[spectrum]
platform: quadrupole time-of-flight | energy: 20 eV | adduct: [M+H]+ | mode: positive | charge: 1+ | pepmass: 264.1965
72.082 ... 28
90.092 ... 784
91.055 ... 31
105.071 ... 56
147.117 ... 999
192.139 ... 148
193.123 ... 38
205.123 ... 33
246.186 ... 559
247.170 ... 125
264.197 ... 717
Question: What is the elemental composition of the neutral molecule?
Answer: C16H25NO2
Question: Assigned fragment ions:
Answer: 247.170 C16H23O2+, 246.186 C16H24NO+, 192.139 C12H18NO+, 147.117 C11H15+, 90.092 C4H12NO+
Question: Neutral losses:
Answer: H3N (ammonia) to 247.170, H2O (water) to 246.186
Question: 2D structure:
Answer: CC(C)Cc1ccc(CC(=O)NC(C)CCO)cc1
